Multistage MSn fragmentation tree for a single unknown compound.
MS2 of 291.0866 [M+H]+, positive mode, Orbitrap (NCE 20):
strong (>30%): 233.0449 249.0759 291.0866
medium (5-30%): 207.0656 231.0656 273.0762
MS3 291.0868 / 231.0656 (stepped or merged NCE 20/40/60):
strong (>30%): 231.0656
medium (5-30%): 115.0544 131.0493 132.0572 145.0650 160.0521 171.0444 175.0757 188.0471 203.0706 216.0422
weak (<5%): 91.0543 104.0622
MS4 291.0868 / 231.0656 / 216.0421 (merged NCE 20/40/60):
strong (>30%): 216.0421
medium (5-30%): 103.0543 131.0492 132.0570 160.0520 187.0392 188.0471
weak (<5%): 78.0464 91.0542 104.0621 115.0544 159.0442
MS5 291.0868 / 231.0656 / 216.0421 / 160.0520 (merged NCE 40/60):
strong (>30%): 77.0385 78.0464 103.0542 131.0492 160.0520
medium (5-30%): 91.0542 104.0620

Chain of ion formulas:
C15H15O6+, minus C2H4O2 gives C13H11O4+, minus CH3 gives C12H8O4+, minus C2O2 gives C10H8O2+
FORMULA	C15H14O6
NP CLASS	Polyketides / Naphthalenes / Naphthalenes and derivatives
SMILES	COc1cc(O)cc2cc3c(c(O)c12)C(=O)CC(C)(O)O3
NAME	O8-Demethylfonsecin B
